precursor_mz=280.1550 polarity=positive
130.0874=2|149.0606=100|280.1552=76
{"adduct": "[M+H]+", "formula": "C15H21NO4", "fragments": "149.0606 C9H9O2+", "smiles": "COC1CC(CO)N(Cc2cccc3c2OCCO3)C1", "instrument": "Bruker timsTOF Pro 2", "collision_energy": "20 eV", "ccs": "159.0"}
